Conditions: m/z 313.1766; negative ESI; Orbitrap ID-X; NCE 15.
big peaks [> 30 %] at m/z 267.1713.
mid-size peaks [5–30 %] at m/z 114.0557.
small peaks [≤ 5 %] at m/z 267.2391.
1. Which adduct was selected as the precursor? [M+HCOO]-
2. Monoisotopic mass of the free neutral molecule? 268.1787
3. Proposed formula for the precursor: C15H25N2O5-
4. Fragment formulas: 267.1713 C14H23N2O3-; 114.0557 C5H8NO2-
5. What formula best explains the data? C14H24N2O3
6. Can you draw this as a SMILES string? CC(NC(=O)NC1CC(C(=O)O)C1)C1CCCCC1
